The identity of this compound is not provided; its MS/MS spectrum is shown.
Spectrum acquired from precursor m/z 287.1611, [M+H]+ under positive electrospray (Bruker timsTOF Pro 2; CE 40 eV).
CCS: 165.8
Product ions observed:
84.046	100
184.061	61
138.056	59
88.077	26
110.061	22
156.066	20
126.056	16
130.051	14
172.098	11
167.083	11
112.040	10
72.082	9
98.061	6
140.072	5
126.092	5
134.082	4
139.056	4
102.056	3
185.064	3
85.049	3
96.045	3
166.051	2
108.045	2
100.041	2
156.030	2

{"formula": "C13H22N2O5", "smiles": "COCCC(NC(=O)C1CC(=O)N(C(C)C)C1)C(=O)O", "name": "4-methoxy-2-{[5-oxo-1-(propan-2-yl)pyrrolidin-3-yl]formamido}butanoic acid"}
